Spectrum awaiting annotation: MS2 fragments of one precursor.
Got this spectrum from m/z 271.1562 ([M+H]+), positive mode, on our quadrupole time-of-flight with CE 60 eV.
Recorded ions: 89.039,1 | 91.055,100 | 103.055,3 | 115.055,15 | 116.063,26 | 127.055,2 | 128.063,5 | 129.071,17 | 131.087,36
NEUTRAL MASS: 270.1481
PRECURSOR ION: C15H19N4O+
FRAGMENTS: 131.087 C10H11+; 129.071 C10H9+; 128.063 C10H8+; 116.063 C9H8+; 115.055 C9H7+; 103.055 C8H7+; 91.055 C7H7+
DIAGNOSTIC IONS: 91.055 = benzyl/tropylium
FORMULA: C15H18N4O
RDBE: 9
GROUPS: amide; benzene ring
SMILES: O=C(CCn1ccnn1)NC1CCc2ccccc2C1
